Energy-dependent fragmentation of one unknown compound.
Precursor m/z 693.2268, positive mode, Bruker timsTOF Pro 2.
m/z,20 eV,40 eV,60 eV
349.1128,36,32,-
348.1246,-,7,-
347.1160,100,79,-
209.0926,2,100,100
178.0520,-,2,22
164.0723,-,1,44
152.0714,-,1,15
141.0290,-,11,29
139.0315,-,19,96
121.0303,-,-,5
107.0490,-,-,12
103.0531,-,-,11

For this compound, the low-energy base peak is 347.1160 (C18H20ClN2O3+) and the high-energy base peak is 209.0926 (C10H13N2O3+).
{"adduct": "[2M+H]+", "fragments": "347.1160 C18H20ClN2O3+, 209.0926 C10H13N2O3+, 164.0723 C9H10NO2+, 152.0714 C8H10NO2+, 139.0315 C8H8Cl+, 107.0490 C7H7O+, 103.0531 C8H7+", "formula": "C18H19ClN2O3", "smiles": "CNC(=O)c1ccc(OCC(=O)NC(C)c2ccccc2Cl)cc1"}
